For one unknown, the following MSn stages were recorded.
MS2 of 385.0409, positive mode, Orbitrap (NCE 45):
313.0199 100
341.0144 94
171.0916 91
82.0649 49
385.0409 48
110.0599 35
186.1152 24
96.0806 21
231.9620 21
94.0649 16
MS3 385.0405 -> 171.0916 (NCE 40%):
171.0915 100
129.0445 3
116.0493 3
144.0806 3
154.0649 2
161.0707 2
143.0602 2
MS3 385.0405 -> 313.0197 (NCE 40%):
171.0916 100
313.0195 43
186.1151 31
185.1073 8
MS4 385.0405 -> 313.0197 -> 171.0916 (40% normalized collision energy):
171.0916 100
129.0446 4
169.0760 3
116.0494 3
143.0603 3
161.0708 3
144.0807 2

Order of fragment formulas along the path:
C15H18IN2O2+ -(C4H7IO2)-> C11H11N2+
C15H18IN2O2+ -(C3H4O2)-> C12H14IN2+ -(CH3I)-> C11H11N2+
State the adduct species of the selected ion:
[M+H]+
Proposed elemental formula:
C15H17IN2O2
Name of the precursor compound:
1-(4-Iodophenyl)-3-morpholino-5,6-dihydropyridin-2(1H)-one
Suggested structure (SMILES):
O=C1C(N2CCOCC2)=CCCN1c1ccc(I)cc1
